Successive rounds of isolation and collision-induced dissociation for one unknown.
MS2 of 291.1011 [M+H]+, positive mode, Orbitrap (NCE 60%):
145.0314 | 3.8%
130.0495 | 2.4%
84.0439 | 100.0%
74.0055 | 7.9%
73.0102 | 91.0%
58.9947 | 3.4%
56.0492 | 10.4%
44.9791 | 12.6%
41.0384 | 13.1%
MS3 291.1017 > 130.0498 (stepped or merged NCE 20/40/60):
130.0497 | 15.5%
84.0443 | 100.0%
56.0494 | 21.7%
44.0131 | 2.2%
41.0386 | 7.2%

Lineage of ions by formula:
C11H19N2O5S+ -(C6H11NO2S)-> C5H8NO3+
{"formula": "C11H18N2O5S", "class": "Organic acids and derivatives > Carboxylic acids and derivatives", "smiles": "C=CCSCC(NC(=O)CCC(N)C(=O)O)C(=O)O", "name": "gamma-Glutamyl-S-allylcysteine"}
